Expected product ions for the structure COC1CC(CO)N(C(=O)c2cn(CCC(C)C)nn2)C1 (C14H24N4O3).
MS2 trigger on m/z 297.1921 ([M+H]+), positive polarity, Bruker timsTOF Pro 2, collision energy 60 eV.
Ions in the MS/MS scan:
82.0652 100 C5H8N+
80.0499 74 C5H6N+
67.0417 15 C4H5N+
68.0499 15 C4H6N+
70.0290 14 C3H4NO+
94.0647 14 C6H8N+
84.0810 10 C5H10N+
68.9974 9 C3HO2+
82.0290 8 C4H4NO+
98.0608 8 C5H8NO+
91.0539 7
93.0567 7
